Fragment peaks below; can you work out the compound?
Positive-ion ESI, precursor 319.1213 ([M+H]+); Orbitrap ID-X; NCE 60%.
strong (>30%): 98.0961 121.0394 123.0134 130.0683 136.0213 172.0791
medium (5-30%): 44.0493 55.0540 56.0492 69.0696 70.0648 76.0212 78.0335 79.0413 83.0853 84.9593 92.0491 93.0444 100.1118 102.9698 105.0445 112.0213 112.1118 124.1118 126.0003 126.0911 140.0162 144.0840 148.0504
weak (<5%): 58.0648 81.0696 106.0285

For [M+H]+ the neutral molecule weighs 319.1213 - 1.0073 = 318.1140.
At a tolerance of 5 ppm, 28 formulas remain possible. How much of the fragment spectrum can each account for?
C10H19ClN8S -0.5 ppm, 67%
C10H18F4N4OS +0.9 ppm, 65%
C15H18N4O2S -3.2 ppm, 96%
The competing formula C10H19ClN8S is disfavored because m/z 172.0791, explained by C15H18N4O2S as C8H14NOS+, is not a subformula ion of it.
The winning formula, C15H18N4O2S, shows a -3.2 ppm deviation and RDBE 9.
Candidate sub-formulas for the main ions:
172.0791 C8H14NOS+, loss of C7H5N3O
130.0683 C6H12NS+, loss of C9H7N3O2
123.0134 C6H5NS+, loss of C9H14N3O2
98.0961 C6H12N+, loss of C9H7N3O2S
92.0491 C6H6N+, loss of C9H13N3O2S
Product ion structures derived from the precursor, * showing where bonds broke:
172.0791 *SCC(=O)N1CCCCCC1
98.0961 *N1CCCCCC1
This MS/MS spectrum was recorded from O=C(CSc1nnc(-c2ccncc2)o1)N1CCCCCC1, which has the formula C15H18N4O2S.
